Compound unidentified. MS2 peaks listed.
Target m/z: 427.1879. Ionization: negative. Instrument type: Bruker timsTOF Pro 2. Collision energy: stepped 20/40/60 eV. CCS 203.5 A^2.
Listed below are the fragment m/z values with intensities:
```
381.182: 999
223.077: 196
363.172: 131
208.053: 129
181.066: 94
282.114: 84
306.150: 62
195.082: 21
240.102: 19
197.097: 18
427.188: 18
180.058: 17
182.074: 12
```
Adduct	[M+HCOO]-
Formula	C22H26N2O4
Smiles	CNC(=O)CC1CN(C(=O)c2cc(OC)ccc2-c2ccccc2C)CC1O
Name	rac-2-[(3R,4S)-4-hydroxy-1-{4-methoxy-2'-methyl-[1,1'-biphenyl]-2-carbonyl}pyrrolidin-3-yl]-N-methylacetamide
